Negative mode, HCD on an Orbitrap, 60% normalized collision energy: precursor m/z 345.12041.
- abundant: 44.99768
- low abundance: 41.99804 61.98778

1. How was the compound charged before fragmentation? [M+HCOO]-
2. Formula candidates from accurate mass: C15H16N4O3 (-0.1 ppm), C13H18F2N4S (+0.6 ppm), C11H20F3N2O2P (+2.5 ppm), C10H19F3N4OS (-3.2 ppm); 18 CHNOPSFCl formulas within 5 ppm
3. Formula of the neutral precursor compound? C15H16N4O3
4. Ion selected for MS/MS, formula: C16H17N4O5-
5. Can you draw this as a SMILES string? CCNC(=O)C1CN(C(=O)c2nnc(-c3ccccc3)o2)C1
